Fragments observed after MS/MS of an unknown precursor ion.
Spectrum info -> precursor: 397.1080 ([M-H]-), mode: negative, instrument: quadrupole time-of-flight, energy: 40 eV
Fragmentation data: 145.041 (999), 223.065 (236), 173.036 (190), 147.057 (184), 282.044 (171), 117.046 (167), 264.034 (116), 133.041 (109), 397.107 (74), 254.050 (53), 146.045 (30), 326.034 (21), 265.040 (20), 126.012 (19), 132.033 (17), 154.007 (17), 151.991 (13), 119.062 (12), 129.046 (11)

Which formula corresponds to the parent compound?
C20H19ClN4O3
Tentative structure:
C(=O)(c1cc(Cl)ccc1NC(=O)Cn1c(=O)[nH]c2ccccc21)N1CCCC1
